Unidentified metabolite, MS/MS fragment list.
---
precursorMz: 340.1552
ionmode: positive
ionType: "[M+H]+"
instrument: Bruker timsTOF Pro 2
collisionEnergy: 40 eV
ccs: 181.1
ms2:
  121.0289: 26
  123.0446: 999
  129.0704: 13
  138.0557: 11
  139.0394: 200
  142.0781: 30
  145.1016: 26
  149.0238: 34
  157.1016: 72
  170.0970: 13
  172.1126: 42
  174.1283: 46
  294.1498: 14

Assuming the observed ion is [M+H]+, M is 340.1552 - 1.0073 = 339.1479 Da.
At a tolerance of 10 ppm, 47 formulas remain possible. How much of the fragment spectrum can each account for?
C17H22FNO5 -0.8 ppm, 99%
C20H21NO4 +2.6 ppm, 100%
C14H22N5O3P +5.6 ppm, 99%
C13H18FN7O3 +7.1 ppm, 99%
The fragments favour C20H21NO4 (+2.6 ppm; RDBE 11).
Proposed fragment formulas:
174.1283 C12H16N+, loss of C8H6O4
172.1126 C12H14N+, loss of C8H8O4
157.1016 C12H13+, loss of C8H9NO4
149.0238 C8H5O3+, loss of C12H17NO
139.0394 C7H7O3+, loss of C13H15NO
123.0446 C7H7O2+, loss of C13H15NO2
Taken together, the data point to 2-(3-{3-azatricyclo[7.3.1.0,5,13]trideca-1(13),9,11-triene-3-carbonyl}-4-methylfuran-2-yl)acetic acid (C20H21NO4; Cc1coc(CC(=O)O)c1C(=O)N1Cc2cccc3c2C(CCC3)C1).
